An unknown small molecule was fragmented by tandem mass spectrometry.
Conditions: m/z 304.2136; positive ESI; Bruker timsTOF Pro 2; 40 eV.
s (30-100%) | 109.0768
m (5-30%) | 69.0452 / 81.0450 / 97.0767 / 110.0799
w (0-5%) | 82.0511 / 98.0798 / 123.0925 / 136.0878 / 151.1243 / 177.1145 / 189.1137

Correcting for [M+H]+, the parent compound comes out at 304.2136 - 1.0073 = 303.2063 Da.
Mass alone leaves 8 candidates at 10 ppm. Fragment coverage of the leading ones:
C16H25N5O +1.4 ppm, 94%
C13H26FN5O2 -2.4 ppm, 92%
C14H30N3O2P -4.1 ppm, 94%
C13H29N5OS -9.8 ppm, 91%
Tied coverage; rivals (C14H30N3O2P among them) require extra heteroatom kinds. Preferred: C16H25N5O, +1.4 ppm, RDBE 7.
Main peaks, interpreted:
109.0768 C6H9N2+, loss of C10H17N3O
97.0767 C5H9N2+, loss of C11H17N3O
81.0450 C4H5N2+, loss of C12H21N3O
69.0452 C3H5N2+, loss of C13H21N3O
These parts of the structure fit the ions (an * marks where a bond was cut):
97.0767 *c1cncn1CC
Solution: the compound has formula C16H25N5O and SMILES CCn1cncc1CNC1CCOC1c1ccnn1C(C)C.
